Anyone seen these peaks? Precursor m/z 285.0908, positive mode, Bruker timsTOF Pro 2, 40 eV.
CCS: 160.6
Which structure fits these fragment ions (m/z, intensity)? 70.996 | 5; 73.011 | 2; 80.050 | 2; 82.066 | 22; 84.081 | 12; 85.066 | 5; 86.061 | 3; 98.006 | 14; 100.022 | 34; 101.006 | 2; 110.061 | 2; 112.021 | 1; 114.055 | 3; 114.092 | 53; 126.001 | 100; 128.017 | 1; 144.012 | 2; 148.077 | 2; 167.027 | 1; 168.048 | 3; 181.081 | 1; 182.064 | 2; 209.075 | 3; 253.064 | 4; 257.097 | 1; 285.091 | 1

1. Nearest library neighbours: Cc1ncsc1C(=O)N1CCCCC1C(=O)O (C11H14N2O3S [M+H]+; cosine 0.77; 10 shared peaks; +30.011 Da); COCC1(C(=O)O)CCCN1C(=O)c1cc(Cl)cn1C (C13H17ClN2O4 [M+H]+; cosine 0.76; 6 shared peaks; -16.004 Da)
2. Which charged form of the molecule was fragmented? [M+H]+
3. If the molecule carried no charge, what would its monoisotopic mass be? 284.0831
4. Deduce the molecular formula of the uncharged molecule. C12H16N2O4S
5. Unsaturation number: 6
6. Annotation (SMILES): COCC1(C(=O)O)CCCN1C(=O)c1scnc1C
7. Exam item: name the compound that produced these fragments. 2-(methoxymethyl)-1-(4-methyl-1,3-thiazole-5-carbonyl)pyrrolidine-2-carboxylic acid
